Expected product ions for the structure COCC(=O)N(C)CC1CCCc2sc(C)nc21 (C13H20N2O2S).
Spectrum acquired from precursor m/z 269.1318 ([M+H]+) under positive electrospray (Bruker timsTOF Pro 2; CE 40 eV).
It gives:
166.070[1.000]; 125.043[0.667]; 91.055[0.509]; 97.011[0.286]; 154.070[0.186]; 81.070[0.122]; 164.054[0.102]; 108.082[0.078]; 168.067[0.068]; 197.111[0.065]; 132.082[0.065]; 150.038[0.063]; 79.055[0.058]; 151.045[0.053]; 123.027[0.042]; 152.053[0.039]
CCS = 158.7
